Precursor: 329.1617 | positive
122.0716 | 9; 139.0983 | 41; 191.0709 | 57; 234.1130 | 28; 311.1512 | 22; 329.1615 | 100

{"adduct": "[M+H]+", "candidate_formulas": "C17H20N4O3 (+2.7 ppm), C13H25FO8 (+3.3 ppm), C9H25ClN8OS (-5.0 ppm), C16H24O7 (+6.8 ppm), C15H30Cl2O3 (-8.5 ppm); 43 CHNOPSFCl formulas within 10 ppm", "formula": "C17H20N4O3", "fragments": "234.1130 C13H16NO3+; 191.0709 C11H11O3+; 139.0983 C6H11N4+", "smiles": "CC1(C)Cc2ccc(C(=O)NCCNc3ncccn3)c(O)c2O1", "instrument": "Bruker timsTOF Pro 2", "collision_energy": "20 eV", "ccs": "182.3"}
